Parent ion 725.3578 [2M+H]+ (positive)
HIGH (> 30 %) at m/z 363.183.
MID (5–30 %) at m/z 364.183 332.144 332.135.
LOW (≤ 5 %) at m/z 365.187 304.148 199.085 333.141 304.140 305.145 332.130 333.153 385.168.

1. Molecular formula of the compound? C21H22N4O2
2. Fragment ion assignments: 363.183 C21H23N4O2+
3. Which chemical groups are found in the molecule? amide, benzene ring, pyrazole
4. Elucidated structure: CCc1c(C(=O)Nc2ccc(CC(=O)NC)cc2)cnn1-c1ccccc1
5. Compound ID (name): 5-ethyl-N-{4-[(methylcarbamoyl)methyl]phenyl}-1-phenyl-1H-pyrazole-4-carboxamide
6. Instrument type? Bruker timsTOF Pro 2
7. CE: 40 eV
8. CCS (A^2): 271.8
